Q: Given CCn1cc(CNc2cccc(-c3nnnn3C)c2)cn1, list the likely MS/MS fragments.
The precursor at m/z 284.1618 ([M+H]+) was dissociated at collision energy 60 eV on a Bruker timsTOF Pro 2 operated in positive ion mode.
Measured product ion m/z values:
[77.0398:7.4] "C6H5+";[81.0458:85.3] "C4H5N2+";[90.0351:21.5] "C6H4N+";[91.0426:7.2] "C6H5N+";[92.0501:12.1] "C6H6N+";[97.0769:4.5] "C5H9N2+";[102.0349:7.2] "C7H4N+";[104.0505:15.2] "C7H6N+"
[105.0583:100.0] "C7H7N+";[109.0771:36.7] "C6H9N2+";[118.0538:29.1];[131.0611:35.0];[132.0688:28.3];[133.0764:19.2];[145.0645:4.8];[197.0830:6.1]
CCS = 165.1
